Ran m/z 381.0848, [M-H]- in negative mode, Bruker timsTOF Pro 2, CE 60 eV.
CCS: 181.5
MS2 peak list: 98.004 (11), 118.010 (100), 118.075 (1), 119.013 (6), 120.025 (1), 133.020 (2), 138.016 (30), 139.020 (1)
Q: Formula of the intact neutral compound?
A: C16H16F2N4O3S
Q: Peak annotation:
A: 138.016 C7H2F2N-; 118.010 C7HFN-; 98.004 C7N-
Q: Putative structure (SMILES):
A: CCn1cc(C2OCCC2NS(=O)(=O)c2c(F)cc(C#N)cc2F)cn1
Q: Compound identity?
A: 4-cyano-N-[(2R,3S)-2-(1-ethyl-1H-pyrazol-4-yl)oxolan-3-yl]-2,6-difluorobenzene-1-sulfonamide
